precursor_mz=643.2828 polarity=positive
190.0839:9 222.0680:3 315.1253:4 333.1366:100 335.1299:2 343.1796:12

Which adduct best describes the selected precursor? [2M+Na]+
Which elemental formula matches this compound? C14H22N4O2S
SMILES: c1(NC(=O)C2CCCCN2C(=O)CC)nnc(C(C)C)s1
Instrument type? Bruker timsTOF Pro 2
CE: stepped 20/40/60 eV
CCS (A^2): 296.6
